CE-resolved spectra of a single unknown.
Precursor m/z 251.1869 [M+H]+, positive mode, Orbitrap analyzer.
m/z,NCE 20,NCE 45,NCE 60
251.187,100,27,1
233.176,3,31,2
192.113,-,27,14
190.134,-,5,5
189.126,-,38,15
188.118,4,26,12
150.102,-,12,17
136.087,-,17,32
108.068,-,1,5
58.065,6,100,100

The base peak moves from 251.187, C13H23N4O+, at the lowest energy to 58.065, C3H8N+, at the highest.
Label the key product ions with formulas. 233.176 C13H21N4+, 192.113 C10H14N3O+, 189.126 C11H15N3+, 188.118 C11H14N3+, 150.102 C8H12N3+, 136.087 C7H10N3+, 58.065 C3H8N+
Empirical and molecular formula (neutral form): C13H22N4O
Suggested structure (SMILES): CCc1cc(N2CCC(O)(CN(C)C)C2)ncn1
